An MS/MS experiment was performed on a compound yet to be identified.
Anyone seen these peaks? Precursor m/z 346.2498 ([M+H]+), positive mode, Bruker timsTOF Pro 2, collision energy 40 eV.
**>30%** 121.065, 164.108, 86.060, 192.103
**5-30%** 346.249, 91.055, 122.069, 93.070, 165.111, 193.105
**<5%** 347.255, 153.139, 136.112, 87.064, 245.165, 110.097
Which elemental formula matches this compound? C20H31N3O2. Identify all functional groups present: amide; secondary amine; tertiary amine; benzene ring; piperidine; pyrrolidine. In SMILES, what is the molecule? CC1CC2(CCNCC2)CN1Cc1ccccc1OCC(=O)N(C)C.
